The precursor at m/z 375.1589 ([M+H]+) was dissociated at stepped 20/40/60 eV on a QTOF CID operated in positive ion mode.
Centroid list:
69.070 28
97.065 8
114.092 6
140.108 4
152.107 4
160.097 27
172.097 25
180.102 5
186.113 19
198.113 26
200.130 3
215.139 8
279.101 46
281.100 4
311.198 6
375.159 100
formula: C16H26N2O6S
smiles: O=C(O)C(O)C1CCCN(S(=O)(=O)C2CN(C(=O)C3CCCC3)C2)C1
